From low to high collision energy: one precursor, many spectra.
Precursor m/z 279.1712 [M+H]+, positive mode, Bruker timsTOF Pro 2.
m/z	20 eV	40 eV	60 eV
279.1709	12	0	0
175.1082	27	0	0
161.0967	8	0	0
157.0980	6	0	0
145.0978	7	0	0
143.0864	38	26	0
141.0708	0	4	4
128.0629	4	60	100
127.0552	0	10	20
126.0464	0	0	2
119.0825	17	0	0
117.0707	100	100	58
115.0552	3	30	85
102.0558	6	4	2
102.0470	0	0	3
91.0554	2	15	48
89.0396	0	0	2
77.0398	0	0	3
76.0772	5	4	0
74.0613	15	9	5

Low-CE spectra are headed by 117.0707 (C9H9+); high-CE spectra are headed by 128.0629 (C10H8+).
formula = C15H22N2O3
smiles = CN(CCO)C(=O)NC1CCOC(c2ccccc2)C1
